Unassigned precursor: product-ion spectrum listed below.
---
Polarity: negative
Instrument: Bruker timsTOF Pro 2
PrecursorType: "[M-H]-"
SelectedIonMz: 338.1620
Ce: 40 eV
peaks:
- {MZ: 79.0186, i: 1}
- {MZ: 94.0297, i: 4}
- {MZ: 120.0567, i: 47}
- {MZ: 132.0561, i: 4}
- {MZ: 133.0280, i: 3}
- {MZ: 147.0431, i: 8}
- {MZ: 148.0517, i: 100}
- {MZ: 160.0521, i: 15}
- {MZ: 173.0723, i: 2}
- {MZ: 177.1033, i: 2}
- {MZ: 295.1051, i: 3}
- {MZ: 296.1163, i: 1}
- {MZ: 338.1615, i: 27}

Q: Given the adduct [M-H]-, what is the neutral mass? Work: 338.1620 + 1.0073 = 339.1693 Da.
Formula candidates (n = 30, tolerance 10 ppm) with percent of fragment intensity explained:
C18H21N5O2 -0.7 ppm, 100%
C13H22ClN9 +1.8 ppm, 100%
C15H22FN5O3 -4.1 ppm, 98%
C16H26N3O3P -5.6 ppm, 98%
C16H20F3N5 +6.5 ppm, 100%
The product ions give C18H21N5O2 and C13H22ClN9 the same support; formula: C18H21N5O2 (-0.7 ppm, RDBE 11).
Fragment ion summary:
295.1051 C15H13N5O2-, loss of C3H7
160.0521 C8H6N3O-, loss of C10H14N2O
148.0517 C7H6N3O-, loss of C11H14N2O
132.0561 C7H6N3-, loss of C11H14N2O2
120.0567 C6H6N3-, loss of C12H14N2O2
The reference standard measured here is N-{2-[5-(furan-2-yl)-4H-1,2,4-triazol-3-yl]ethyl}-3-[(propan-2-yl)amino]benzamide, C18H21N5O2, CC(C)Nc1cccc(C(=O)NCCc2nnc(-c3ccco3)[nH]2)c1.
